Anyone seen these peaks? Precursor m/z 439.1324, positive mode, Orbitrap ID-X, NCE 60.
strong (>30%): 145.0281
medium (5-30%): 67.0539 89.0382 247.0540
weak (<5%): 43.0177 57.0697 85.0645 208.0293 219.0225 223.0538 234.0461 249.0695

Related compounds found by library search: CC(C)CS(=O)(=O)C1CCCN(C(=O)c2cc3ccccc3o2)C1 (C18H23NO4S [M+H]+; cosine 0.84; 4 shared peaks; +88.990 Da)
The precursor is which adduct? [M+H]+
Which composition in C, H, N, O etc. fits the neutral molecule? C23H22N2O5S
Best-matching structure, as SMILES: COc1ccc(OC)c2sc(N(CC3CCCO3)C(=O)c3cc4ccccc4o3)nc12
